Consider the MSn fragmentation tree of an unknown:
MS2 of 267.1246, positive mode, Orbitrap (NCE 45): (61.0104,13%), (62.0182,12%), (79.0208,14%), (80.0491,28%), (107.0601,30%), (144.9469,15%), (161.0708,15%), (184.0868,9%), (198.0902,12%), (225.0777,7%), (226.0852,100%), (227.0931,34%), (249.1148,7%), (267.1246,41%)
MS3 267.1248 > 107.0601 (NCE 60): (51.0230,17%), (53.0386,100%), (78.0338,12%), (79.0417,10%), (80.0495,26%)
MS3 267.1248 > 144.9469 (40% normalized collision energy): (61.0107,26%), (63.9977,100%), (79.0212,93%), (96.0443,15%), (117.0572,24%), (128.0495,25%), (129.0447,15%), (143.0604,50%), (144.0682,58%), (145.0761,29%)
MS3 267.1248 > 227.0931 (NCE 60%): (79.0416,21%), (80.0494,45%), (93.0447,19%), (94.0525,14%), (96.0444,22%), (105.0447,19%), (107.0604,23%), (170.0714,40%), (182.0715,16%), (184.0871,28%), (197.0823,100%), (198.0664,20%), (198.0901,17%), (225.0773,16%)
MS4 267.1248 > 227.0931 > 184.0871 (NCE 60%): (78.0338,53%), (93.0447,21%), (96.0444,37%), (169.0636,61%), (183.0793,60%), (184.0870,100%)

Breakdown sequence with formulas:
C15H15N4O+ -(C9H8N2O)-> C6H7N2+
C15H15N4O+ -(C3H4)-> C12H11N4O+ -(CHNO)-> C11H10N3+
Adduct: [M+H]+
Formula: C15H14N4O
Class: Organic nitrogen compounds > Organonitrogen compounds > Amines
Np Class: Alkaloids > Nicotinic acid alkaloids
Smiles: Cc1ccnc2c1NC(=O)c1cccnc1N2C1CC1
Name: 2-cyclopropyl-7-methyl-2,4,9,15-tetrazatricyclo[9.4.0.03,8]pentadeca-1(15),3(8),4,6,9,11,13-heptaen-10-ol
Reported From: Stachybotrys chartarum, Corynandra viscosa
